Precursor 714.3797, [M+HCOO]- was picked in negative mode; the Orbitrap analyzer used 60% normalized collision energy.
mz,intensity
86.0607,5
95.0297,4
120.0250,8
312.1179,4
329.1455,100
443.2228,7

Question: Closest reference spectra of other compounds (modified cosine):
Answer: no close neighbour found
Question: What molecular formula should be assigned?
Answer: C35H49F2N7O4
Question: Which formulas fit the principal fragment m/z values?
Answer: 120.0250 C7H3FN-, 95.0297 C6H4F-, 86.0607 C4H8NO-
Question: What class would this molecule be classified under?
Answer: Organic acids and derivatives > Carboxylic acids and derivatives > Amino acids, peptides, and analogues
Question: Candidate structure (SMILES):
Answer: CCC(CC)(NC(=O)C(C)C)C(=O)NC(CCCN=C(N)N)C(=O)NC1(C(=O)NC(c2ccc(F)cc2)c2ccc(F)cc2)CCCC1
